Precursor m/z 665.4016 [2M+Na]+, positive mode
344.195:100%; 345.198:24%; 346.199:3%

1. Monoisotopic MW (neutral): 321.2052
2. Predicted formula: C17H27N3O3
3. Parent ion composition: C34H54N6NaO6+
4. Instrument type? Bruker timsTOF Pro 2
5. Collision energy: 60 eV
6. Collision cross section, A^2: 265.7
